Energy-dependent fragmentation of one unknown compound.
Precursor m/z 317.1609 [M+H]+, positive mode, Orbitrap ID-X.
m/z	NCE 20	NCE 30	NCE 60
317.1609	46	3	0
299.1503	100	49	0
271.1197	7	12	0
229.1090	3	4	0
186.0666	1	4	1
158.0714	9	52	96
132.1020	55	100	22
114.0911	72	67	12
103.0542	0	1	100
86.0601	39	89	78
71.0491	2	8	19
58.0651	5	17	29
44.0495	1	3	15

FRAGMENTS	299.1503 C16H19N4O2+; 271.1197 C14H15N4O2+; 158.0714 C9H8N3+; 132.1020 C6H14NO2+; 114.0911 C6H12NO+; 86.0601 C4H8NO+; 71.0491 C4H7O+; 58.0651 C3H8N+
FORMULA	C16H20N4O3
SMILES	O=C(Cc1cnn(-c2ccccc2)n1)N1CCOCC1CCO
